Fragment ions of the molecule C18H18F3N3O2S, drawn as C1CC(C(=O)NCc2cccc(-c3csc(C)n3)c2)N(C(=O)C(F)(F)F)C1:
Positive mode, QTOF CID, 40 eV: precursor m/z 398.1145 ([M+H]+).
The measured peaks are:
INTERMEDIATE (5 to 30%):
147.0266; 166.0479
DOMINANT (over 30%):
188.0535
CCS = 180.6
